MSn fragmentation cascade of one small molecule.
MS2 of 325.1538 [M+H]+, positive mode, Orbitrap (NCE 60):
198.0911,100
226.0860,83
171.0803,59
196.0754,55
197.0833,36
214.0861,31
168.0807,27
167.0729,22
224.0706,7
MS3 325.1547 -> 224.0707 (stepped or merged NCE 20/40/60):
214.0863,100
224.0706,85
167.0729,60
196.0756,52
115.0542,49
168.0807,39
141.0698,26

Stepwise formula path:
C19H21N2O3+ -(C5H11NO)-> C14H10NO2+
What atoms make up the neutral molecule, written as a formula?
C19H20N2O3
Structure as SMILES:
O=C(c1cncc(-c2ccc3c(c2)CCO3)c1)N1CCCC1CO
